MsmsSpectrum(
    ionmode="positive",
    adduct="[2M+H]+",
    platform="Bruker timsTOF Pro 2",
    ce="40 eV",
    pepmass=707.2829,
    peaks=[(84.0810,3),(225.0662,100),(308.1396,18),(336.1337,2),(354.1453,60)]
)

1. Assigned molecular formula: C19H19N3O4
2. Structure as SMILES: O=C(Nc1cccc(C(=O)N2CCCCC2C(=O)O)c1)c1ccccn1
3. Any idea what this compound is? 1-[3-(pyridine-2-amido)benzoyl]piperidine-2-carboxylic acid
